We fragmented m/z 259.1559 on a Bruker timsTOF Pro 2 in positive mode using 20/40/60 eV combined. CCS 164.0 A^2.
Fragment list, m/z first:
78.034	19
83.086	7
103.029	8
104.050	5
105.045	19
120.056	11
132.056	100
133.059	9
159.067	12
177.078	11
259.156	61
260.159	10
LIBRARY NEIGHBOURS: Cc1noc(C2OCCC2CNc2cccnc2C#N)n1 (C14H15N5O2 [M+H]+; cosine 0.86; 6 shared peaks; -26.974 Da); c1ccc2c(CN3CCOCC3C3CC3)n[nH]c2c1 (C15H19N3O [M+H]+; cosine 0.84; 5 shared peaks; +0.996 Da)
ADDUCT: [M+H]+
FORMULA: C14H18N4O
FRAGMENTS: 159.067 C8H7N4+, 132.056 C7H6N3+, 78.034 C5H4N+
GROUPS: amide; pyridine; pyrazole
SMILES: CC1CC(CNC(=O)Cn2ncc3cccnc32)C1
